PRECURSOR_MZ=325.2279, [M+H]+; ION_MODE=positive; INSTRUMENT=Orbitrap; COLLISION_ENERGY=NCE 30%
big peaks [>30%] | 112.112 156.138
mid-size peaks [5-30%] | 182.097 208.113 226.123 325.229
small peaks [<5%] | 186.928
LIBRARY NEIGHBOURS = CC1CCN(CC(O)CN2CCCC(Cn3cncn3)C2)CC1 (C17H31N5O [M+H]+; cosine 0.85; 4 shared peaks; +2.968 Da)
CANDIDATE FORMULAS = C21H28N2O (+1.4 ppm), C13H32N4O3S (+3.4 ppm), C20H33ClO (-4.2 ppm); 8 CHNOPSFCl formulas within 5 ppm
FORMULA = C21H28N2O
PRECURSOR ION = C21H29N2O+
SMILES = OC(CN1CCCCCC1)CN(c1ccccc1)c1ccccc1
